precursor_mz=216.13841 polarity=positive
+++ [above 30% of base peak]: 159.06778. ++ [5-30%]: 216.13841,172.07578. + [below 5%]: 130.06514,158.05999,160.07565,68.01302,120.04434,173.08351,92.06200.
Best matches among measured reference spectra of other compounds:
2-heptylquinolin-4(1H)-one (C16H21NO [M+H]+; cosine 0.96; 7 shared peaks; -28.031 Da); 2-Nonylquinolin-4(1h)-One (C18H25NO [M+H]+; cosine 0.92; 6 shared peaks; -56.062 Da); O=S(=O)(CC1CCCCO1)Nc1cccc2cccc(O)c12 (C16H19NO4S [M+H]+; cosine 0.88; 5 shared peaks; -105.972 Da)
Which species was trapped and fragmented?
[M+H]+
Monoisotopic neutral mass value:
215.1310
Candidate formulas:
C14H17NO (+0.6 ppm), C11H18FNO2 (-4.8 ppm)
Composition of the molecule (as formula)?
C14H17NO
What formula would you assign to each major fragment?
172.07578 C11H10NO+, 159.06778 C10H9NO+, 158.05999 C10H8NO+, 130.06514 C9H8N+
Can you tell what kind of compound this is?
Quinolines and derivatives
What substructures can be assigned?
benzene ring; pyridine
Identify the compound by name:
2-Pentyl-1H-quinolin-4-one
Structure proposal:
CCCCCc1cc(=O)c2ccccc2[nH]1
Instrument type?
Orbitrap ID-X
CE:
NCE 60
